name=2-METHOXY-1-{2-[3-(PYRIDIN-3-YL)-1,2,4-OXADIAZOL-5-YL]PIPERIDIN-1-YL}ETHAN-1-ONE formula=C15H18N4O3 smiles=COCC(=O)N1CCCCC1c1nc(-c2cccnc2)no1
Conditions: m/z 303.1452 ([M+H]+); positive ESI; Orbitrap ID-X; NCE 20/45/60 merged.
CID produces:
strong (>30%): 303.1450 [C15H19N4O3+] 105.0444 [C6H5N2+]
medium (5-30%): 148.0504 [C7H6N3O+] 139.0864 [C7H11N2O+] 128.1068 [C7H14NO+] 98.0961 [C6H12N+] 84.0805 [C5H10N+] 45.0334 [C2H5O+]
